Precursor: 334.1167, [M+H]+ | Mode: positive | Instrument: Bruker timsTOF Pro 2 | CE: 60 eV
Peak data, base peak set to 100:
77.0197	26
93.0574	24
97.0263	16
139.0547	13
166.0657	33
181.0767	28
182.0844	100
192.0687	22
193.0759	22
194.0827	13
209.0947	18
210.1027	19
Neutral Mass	333.1089
Precursor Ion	C17H15F3N3O+
Fragments	210.1027 C13H12N3+; 194.0827 C13H10N2+; 193.0759 C13H9N2+; 192.0687 C13H8N2+; 97.0263 C3H4F3+; 93.0574 C6H7N+; 77.0197 C3H3F2+
Formula	C17H14F3N3O
Rdbe	11
Groups	amide; benzene ring; pyrazole; trifluoromethyl
Smiles	O=C(CCC(F)(F)F)Nc1ccc(-n2ncc3ccccc32)cc1
Name	4,4,4-trifluoro-N-[4-(1H-indazol-1-yl)phenyl]butanamide
